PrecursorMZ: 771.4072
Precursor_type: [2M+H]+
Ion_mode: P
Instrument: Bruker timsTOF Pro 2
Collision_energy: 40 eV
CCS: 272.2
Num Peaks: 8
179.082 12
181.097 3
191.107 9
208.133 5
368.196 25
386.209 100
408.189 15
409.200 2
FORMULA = C21H27N3O4
PRECURSOR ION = C42H55N6O8+
FRAGMENTS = 386.209 C21H28N3O4+; 368.196 C21H26N3O3+; 208.133 C12H18NO2+; 191.107 C12H15O2+; 179.082 C9H11N2O2+
SMILES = COc1cc(CC2CN(C(=O)c3n[nH]c4c3CC(C)OC4C)C2)cc(OC)c1
